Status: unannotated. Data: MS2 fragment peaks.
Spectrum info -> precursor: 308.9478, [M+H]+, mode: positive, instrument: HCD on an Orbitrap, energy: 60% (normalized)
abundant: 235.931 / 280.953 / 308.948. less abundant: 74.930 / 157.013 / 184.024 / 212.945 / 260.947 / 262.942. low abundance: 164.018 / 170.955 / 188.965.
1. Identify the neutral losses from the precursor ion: CO (carbon monoxide) to 280.953, CH2O2 (formic acid (or H2O + CO)) to 262.942
2. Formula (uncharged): C9H4BrF3N2O2
3. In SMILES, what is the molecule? O=C(O)c1cn2cc(Br)cc(C(F)(F)F)c2n1
